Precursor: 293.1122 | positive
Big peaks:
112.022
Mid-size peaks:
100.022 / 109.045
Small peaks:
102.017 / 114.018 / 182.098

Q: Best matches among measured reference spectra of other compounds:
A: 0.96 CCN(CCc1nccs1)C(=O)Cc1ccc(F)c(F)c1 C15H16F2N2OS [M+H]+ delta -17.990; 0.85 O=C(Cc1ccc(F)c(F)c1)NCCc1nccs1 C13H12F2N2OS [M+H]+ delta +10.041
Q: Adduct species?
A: [M+H]+
Q: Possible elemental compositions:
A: C15H17FN2OS (+1.2 ppm), C14H22ClFOS (-5.0 ppm), C10H17F5N2S (+5.7 ppm), C17H15F3O (-8.8 ppm); 38 CHNOPSFCl formulas within 10 ppm
Q: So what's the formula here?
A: C15H17FN2OS
Q: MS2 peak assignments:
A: 112.022 C5H6NS+, 109.045 C7H6F+, 100.022 C4H6NS+
Q: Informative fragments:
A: 109.045 = fluorobenzyl
Q: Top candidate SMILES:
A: CCN(CCc1nccs1)C(=O)Cc1cccc(F)c1
Q: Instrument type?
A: Bruker timsTOF Pro 2
Q: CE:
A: 40 eV
Q: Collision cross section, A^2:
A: 163.0
